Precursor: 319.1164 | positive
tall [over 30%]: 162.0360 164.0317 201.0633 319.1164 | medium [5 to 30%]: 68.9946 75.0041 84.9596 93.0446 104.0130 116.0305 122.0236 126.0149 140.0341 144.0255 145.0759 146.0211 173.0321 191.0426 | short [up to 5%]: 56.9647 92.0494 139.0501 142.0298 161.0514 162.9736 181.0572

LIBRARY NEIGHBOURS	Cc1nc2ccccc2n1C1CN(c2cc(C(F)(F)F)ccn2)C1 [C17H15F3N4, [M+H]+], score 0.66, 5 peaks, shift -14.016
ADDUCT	[M+H]+
FORMULA	C16H13F3N4
FRAGMENTS	201.0633 C9H8F3N2+, 173.0321 C7H4F3N2+, 146.0211 C6H3F3N+, 126.0149 C6H2F2N+, 68.9946 CF3+
SMILES	FC(F)(F)c1cccc(N2CC(n3cnc4ccccc43)C2)n1
INSTRUMENT	Orbitrap ID-X, MSn scans merged into one pseudo-MS2
COLLISION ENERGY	stepped or merged NCE 15/20/30/40/60
